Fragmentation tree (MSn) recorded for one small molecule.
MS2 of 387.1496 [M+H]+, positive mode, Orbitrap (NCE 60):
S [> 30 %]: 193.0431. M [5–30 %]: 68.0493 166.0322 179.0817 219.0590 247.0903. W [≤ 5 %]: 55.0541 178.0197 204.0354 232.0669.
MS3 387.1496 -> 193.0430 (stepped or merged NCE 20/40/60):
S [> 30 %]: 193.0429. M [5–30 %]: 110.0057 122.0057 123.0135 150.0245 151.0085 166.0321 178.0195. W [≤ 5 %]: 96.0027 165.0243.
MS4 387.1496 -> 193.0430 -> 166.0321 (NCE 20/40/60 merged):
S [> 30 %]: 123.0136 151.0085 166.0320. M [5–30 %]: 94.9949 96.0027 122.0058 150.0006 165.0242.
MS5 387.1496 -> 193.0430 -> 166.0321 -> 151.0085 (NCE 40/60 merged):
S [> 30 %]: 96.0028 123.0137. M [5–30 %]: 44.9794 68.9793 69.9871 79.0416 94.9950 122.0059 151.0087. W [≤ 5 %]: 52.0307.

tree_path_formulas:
C19H23N4O3S+ -(C10H14N2O2)-> C9H9N2OS+ -(CHN)-> C8H8NOS+ -(CH3)-> C7H5NOS+
Q: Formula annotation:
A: C19H22N4O3S
Q: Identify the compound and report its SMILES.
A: COc1ccc2sc(N3CCC(N4CC(=O)N(C5CC5)C4=O)CC3)nc2c1
